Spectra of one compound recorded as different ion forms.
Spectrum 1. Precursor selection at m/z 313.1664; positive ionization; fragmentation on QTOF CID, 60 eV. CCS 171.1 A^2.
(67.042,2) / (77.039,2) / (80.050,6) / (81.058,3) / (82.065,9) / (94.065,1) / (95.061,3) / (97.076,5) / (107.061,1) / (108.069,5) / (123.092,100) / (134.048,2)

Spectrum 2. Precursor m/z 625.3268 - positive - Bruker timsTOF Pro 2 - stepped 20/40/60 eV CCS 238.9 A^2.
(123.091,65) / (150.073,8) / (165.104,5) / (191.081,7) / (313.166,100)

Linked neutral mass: 312.1591 from 313.1664 as [M+H]+; 312.1598 from 625.3268 as [2M+H]+
Question: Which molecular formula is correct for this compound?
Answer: C17H20N4O2
Question: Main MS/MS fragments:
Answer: from the [M+H]+ precursor, 123.092 C7H11N2+; 108.069 C6H8N2+; 97.076 C5H9N2+; 95.061 C5H7N2+; 80.050 C5H6N+
Question: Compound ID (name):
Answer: 5-[2-(3,5-dimethyl-1H-pyrazol-4-yl)propyl]-3-(2-methoxyphenyl)-1,2,4-oxadiazole
Question: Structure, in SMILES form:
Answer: COc1ccccc1-c1noc(CC(C)c2c(C)n[nH]c2C)n1
